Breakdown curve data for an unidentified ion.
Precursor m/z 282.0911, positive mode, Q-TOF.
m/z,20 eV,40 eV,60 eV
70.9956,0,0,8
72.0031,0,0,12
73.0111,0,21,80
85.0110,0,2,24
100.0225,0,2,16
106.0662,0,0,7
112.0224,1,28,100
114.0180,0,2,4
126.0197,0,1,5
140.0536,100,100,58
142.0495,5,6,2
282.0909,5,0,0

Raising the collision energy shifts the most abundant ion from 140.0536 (C7H10NS+) to 112.0224 (C5H6NS+).
1. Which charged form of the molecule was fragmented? [M+H]+
2. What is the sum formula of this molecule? C12H15N3O3S
3. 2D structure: CCC(NC(=O)c1cc(OC)no1)c1ncc(C)s1
